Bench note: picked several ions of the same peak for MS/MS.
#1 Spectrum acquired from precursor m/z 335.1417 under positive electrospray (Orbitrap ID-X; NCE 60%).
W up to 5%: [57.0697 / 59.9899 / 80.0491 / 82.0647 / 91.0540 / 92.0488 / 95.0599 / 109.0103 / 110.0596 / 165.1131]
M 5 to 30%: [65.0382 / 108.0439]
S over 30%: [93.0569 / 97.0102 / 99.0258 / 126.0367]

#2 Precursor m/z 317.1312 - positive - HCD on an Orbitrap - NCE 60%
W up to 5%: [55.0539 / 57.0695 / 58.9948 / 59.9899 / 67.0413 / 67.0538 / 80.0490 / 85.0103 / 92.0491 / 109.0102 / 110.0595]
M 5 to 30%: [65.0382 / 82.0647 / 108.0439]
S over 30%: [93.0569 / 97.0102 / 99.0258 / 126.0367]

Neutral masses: 334.1344 from 335.1417 as [M+H]+; 334.1345 from 317.1312 as [M+H-H2O]+.
Which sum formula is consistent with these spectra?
C17H22N2O3S
Formula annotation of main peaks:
from the [M+H]+ precursor, 126.0367 C6H8NS+; 108.0439 C6H6NO+; 99.0258 C5H7S+; 97.0102 C5H5S+; 93.0569 C6H7N+
SMILES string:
CCCCOc1ccc(NC(=O)NCC(O)c2cccs2)cc1
